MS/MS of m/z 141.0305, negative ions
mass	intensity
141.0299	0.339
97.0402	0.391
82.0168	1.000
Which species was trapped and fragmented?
[M-H]-
Possible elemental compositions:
C5H6N2O3 (-0.5 ppm), C3H8F2N2S (+1.1 ppm)
Best-fit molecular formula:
C5H6N2O3
Formula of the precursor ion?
C5H5N2O3-
Annotated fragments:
97.0402 C4H5N2O-; 82.0168 C3H2N2O-
Determine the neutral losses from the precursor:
CO2 (carbon dioxide) to 97.0402
Output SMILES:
Cn1[nH]cc(C(=O)O)c1=O
Instrument:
Orbitrap ID-X, MSn scans merged into one pseudo-MS2
CE:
stepped or merged NCE 20/30/40/60
